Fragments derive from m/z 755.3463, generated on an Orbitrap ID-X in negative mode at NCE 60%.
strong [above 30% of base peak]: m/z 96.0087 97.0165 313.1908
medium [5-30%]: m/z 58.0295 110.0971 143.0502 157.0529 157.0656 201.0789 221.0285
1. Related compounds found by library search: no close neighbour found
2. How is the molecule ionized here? [M-H]-
3. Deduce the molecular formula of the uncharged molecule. C42H52N4O7S
4. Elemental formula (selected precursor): C42H51N4O7S-
5. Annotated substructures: amide, methoxy, tertiary amine, sulfonamide, benzene ring, piperidine
6. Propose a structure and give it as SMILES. COc1ccc2cc(S(=O)(=O)NC(CC(=O)NC(Cc3ccc(CN4C(C)CCCC4C)cc3)C(=O)N(C)C(C)C)c3ccc4c(c3)OCO4)ccc2c1
